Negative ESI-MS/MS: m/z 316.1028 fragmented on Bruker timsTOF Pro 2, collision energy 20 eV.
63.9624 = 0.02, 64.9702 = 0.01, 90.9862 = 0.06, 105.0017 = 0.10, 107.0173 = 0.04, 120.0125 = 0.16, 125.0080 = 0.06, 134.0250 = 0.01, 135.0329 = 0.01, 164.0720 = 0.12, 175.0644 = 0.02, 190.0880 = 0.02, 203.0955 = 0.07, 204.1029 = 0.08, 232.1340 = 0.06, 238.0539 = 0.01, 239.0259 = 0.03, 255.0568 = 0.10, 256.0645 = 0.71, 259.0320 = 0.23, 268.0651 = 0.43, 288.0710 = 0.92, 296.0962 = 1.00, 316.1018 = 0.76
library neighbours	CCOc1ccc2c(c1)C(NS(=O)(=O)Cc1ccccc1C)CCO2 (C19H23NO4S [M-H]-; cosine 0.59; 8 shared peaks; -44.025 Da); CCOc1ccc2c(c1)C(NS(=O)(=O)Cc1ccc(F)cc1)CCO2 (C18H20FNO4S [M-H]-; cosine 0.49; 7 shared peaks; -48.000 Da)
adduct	[M-H]-
formula	C14H20FNO4S
fragments	296.0962 C14H18NO4S-; 288.0710 C12H15FNO4S-; 256.0645 C11H14NO4S-
smiles	CCOc1ccc2c(c1)C(NS(=O)(=O)CCCF)CCO2
